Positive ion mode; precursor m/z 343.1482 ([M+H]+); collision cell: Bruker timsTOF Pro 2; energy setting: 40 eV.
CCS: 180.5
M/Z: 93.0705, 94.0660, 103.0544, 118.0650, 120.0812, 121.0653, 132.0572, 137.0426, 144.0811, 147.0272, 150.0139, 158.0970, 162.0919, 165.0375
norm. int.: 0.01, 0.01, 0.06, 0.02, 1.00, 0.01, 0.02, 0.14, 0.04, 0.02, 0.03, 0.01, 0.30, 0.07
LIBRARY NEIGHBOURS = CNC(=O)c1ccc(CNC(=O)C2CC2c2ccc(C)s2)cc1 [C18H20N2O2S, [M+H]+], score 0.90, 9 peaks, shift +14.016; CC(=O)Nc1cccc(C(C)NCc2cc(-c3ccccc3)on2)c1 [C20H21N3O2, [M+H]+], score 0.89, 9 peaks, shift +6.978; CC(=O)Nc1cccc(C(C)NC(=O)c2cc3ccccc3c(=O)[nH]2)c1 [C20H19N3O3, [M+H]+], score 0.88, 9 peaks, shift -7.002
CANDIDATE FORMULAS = C13H28Cl2N4S (-0.7 ppm), C19H22N2O2S (+2.1 ppm), C13H24F2N2O4S (-4.6 ppm), C11H19ClN10O (-6.6 ppm), C12H22F3N4O2P (-6.8 ppm); 66 CHNOPSFCl formulas within 10 ppm
FORMULA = C19H22N2O2S
FRAGMENTS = 165.0375 C9H9OS+; 162.0919 C10H12NO+; 144.0811 C10H10N+; 137.0426 C8H9S+; 120.0812 C8H10N+; 103.0544 C8H7+
SMILES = CC(=O)Nc1cccc(C(C)NC(=O)C2CC2c2ccc(C)s2)c1
